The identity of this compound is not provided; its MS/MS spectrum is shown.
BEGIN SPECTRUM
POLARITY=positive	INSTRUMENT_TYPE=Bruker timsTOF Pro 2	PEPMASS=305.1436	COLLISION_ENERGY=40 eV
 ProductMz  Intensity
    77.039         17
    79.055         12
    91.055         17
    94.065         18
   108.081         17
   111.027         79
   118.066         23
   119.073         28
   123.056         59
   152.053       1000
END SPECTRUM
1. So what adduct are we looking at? [M+H]+
2. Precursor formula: C15H21N4OS+
3. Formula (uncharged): C15H20N4OS
4. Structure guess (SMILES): Cc1cc(C(=O)N(C)Cc2nc3c(s2)CCCC3)n(C)n1
